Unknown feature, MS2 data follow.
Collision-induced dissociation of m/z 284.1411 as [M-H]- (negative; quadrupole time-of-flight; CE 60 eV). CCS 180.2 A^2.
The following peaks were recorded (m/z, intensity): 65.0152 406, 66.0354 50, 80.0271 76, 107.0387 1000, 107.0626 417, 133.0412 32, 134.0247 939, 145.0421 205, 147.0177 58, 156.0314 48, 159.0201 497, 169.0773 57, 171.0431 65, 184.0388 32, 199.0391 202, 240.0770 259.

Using [M-H]-, the arithmetic 284.1411 + 1.0073 gives 285.1484 Da for M.
Mass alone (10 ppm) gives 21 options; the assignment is C16H19N3O2, error +2.3 ppm, RDBE 9.
Fragment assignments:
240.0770 C13H10N3O2-, loss of C3H8
199.0391 C10H5N3O2-, loss of C6H13
134.0247 C7H4NO2-, loss of C9H14N2
133.0412 C7H5N2O-, loss of C9H13NO
107.0626 C6H7N2-, loss of C10H11NO2
107.0387 C6H5NO-, loss of C10H13N2O
80.0271 C3H2N3-, loss of C13H16O2
65.0152 C3HN2-, loss of C13H17NO2
Output: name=5-cyclopropyl-N-(3-propoxyphenyl)-1H-pyrazole-3-carboxamide; formula=C16H19N3O2; smiles=CCCOc1cccc(NC(=O)c2cc(C3CC3)[nH]n2)c1
